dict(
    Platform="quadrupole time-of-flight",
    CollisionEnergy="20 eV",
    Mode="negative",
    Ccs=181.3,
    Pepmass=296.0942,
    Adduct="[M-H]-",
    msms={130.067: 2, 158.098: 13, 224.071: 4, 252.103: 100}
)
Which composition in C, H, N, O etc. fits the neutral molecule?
C17H15NO4
MS2 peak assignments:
252.103 C16H14NO2-, 224.071 C14H10NO2-, 158.098 C11H12N-
2D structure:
O=C(O)c1coc(C(=O)N2CC3(CCC3)c3ccccc32)c1
